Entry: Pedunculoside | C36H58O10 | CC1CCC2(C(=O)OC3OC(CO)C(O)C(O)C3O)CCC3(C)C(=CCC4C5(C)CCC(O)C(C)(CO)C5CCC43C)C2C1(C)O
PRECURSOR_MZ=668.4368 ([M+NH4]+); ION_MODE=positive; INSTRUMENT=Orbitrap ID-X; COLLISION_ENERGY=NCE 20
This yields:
strong (>30%): 189.1636 [C14H21+] 207.1741 [C14H23O+] 407.3314 [C29H43O+] 435.3254 [C30H43O2+] 453.3361 [C30H45O3+]
medium (5-30%): 149.1320 [C11H17+] 201.1634 [C15H21+] 205.1584 [C14H21O+] 367.2994 [C26H39O+] 413.3049 [C27H41O3+] 425.3413 [C29H45O2+] 471.3461 [C30H47O4+]
